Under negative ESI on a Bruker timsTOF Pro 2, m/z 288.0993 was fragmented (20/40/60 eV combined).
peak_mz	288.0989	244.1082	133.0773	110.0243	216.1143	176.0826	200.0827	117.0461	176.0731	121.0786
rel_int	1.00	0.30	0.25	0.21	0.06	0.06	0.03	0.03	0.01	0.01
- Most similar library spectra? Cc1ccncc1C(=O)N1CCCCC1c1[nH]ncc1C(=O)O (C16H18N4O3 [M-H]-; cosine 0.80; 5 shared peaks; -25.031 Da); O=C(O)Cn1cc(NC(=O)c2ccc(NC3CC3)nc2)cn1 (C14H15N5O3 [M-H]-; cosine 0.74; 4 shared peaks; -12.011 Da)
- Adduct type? [M-H]-
- Chemical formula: C14H15N3O4
- Interpreted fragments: 244.1082 C13H14N3O2-; 216.1143 C12H14N3O-; 176.0826 C9H10N3O-; 133.0773 C8H9N2-; 110.0243 C5H4NO2-
- Structure, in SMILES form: O=C(O)c1cn[nH]c1C1CCCCN1C(=O)c1ccoc1
